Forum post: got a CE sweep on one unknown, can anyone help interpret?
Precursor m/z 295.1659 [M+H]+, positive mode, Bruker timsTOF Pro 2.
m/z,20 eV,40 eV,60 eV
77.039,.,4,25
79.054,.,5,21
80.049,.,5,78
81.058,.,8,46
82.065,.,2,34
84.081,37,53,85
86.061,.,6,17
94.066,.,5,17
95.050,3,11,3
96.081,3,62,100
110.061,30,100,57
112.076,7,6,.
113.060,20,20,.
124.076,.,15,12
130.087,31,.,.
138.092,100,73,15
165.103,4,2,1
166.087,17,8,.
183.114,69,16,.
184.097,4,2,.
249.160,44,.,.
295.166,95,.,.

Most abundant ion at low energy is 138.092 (C8H12NO+); at high energy it is 96.081 (C6H10N+).
1. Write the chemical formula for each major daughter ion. 249.160 C14H21N2O2+; 183.114 C9H15N2O2+; 166.087 C9H12NO2+; 138.092 C8H12NO+; 130.087 C6H12NO2+; 124.076 C7H10NO+; 113.060 C6H9O2+; 110.061 C6H8NO+
2. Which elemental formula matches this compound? C15H22N2O4
3. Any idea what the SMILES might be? Cc1noc(C)c1CC(C)C(=O)NC(C)(C(=O)O)C1CC1
